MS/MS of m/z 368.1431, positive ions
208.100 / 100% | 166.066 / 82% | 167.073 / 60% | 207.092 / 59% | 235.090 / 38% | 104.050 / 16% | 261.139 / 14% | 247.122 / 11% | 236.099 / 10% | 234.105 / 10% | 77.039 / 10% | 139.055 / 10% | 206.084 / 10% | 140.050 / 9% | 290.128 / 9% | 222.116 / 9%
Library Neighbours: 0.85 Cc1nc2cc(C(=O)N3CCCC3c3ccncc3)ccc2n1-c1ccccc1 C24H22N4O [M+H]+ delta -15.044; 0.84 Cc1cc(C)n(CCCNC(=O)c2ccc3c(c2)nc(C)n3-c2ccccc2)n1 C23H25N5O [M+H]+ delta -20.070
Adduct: [M+H]+
Formula: C20H21N3O2S
Fragments: 234.105 C12H16N3S+; 208.100 C14H12N2+; 207.092 C14H11N2+; 206.084 C14H10N2+; 77.039 C6H5+
Name: N-[(1-methanesulfinylcyclopropyl)methyl]-2-methyl-1-phenyl-1H-1,3-benzodiazole-5-carboxamide
Smiles: c1c(C(=O)NCC2(S(C)=O)CC2)ccc2c1nc(C)n2-c1ccccc1
Instrument: Bruker timsTOF Pro 2
Collision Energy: 60 eV
Ccs: 195.8
